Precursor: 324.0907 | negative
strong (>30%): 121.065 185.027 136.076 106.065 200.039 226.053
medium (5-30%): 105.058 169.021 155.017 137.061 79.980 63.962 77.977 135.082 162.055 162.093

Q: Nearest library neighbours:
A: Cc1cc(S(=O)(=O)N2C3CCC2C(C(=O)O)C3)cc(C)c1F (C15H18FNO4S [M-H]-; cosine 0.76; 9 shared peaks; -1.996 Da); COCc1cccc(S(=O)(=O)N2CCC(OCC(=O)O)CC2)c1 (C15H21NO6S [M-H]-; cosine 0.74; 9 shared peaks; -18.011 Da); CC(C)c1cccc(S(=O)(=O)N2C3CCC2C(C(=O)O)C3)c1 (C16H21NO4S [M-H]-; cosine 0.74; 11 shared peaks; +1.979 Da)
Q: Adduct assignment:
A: [M-H]-
Q: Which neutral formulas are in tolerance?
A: C10H17ClF5N3O (-0.2 ppm), C15H19NO5S (-1.3 ppm), C11H12F5N5O (+5.5 ppm), C10H14F3N5O4 (-5.6 ppm); 58 CHNOPSFCl formulas within 10 ppm
Q: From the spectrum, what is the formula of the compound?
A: C15H19NO5S
Q: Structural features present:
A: carboxylic acid, methoxy, sulfonamide, benzene ring, pyrrolidine
Q: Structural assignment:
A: COCc1cccc(S(=O)(=O)N2C3CCC2C(C(=O)O)C3)c1
Q: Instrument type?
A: Bruker timsTOF Pro 2
Q: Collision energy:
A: 60 eV
Q: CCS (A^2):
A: 245.1
